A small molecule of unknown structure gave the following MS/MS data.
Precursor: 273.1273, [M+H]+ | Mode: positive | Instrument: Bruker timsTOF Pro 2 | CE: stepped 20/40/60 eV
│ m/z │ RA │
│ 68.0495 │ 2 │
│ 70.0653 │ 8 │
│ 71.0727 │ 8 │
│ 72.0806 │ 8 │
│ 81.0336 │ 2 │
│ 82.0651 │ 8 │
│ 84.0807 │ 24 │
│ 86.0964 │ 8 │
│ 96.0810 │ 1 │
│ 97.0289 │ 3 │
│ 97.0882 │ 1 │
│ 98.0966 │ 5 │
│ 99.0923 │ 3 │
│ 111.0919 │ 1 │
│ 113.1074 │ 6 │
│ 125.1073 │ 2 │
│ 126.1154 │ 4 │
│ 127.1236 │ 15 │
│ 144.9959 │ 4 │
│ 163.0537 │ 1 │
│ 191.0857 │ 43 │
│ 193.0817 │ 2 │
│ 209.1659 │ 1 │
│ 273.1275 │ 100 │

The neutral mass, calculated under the [M+H]+ assumption, is 273.1273 - 1.0073 = 272.1200 Da.
The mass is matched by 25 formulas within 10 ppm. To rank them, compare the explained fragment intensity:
C12H20N2O3S +2.1 ppm, 100%
C10H14F2N6O +1.1 ppm, 94%
C10H17FN6S -7.1 ppm, 94%
Assigning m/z 144.9959 as C5H5O3S+ works for C12H20N2O3S; the same peak has no subformula in C10H14F2N6O.
Highest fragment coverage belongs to C12H20N2O3S, which deviates by +2.1 ppm and has RDBE 4.
Subformula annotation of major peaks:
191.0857 C7H15N2O2S+, loss of C5H6O
127.1236 C7H15N2+, loss of C5H6O3S
113.1074 C6H13N2+, loss of C6H8O3S
86.0964 C5H12N+, loss of C7H9NO3S
84.0807 C5H10N+, loss of C7H11NO3S
82.0651 C5H8N+, loss of C7H13NO3S
72.0806 C4H10N+, loss of C8H11NO3S
71.0727 C4H9N+, loss of C8H12NO3S
70.0653 C4H8N+, loss of C8H13NO3S
Candidate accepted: CCN1CCCN(S(=O)(=O)c2ccc(C)o2)CC1, C12H20N2O3S.
